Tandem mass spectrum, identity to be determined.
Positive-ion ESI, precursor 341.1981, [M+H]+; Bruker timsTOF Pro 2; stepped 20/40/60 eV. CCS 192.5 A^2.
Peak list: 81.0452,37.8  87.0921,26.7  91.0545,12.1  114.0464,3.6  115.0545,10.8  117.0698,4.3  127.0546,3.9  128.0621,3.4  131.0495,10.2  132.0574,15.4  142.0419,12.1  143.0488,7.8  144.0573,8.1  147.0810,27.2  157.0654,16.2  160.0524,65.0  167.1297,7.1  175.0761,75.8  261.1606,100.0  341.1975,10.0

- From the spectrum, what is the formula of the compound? C19H24N4O2
- What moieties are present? amide; methoxy; tertiary amine; benzene ring; piperazine; pyrazole
- SMILES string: C1CN(Cc2cn[nH]c2)CCN1C(=O)C1CC1c1ccc(OC)cc1
